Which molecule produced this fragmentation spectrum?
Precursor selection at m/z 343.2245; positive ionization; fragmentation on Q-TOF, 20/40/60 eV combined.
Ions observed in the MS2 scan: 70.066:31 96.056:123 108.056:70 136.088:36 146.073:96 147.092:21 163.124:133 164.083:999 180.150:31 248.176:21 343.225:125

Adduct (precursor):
[M+H]+
What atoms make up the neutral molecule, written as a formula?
C18H26N6O
SMILES:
Cc1nn(C)c(C)c1C1CCCN1C(=O)CCCNc1ncccn1
